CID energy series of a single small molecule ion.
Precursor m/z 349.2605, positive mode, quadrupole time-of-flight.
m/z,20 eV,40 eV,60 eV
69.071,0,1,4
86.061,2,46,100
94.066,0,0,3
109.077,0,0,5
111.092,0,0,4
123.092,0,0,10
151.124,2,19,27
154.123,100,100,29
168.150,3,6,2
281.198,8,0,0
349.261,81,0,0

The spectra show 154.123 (C9H16NO+) as the strongest signal at low energy, with 86.061 (C4H8NO+) taking its place at high energy.
Which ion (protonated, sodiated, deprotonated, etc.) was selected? [M+H]+
Fragmentation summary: 154.123 C9H16NO+, 151.124 C9H15N2+, 86.061 C4H8NO+
Anyone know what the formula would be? C19H32N4O2
Write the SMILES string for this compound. Cn1nc(C)c(CC(C)NC(=O)C2COCCN2C2CCCC2)c1C
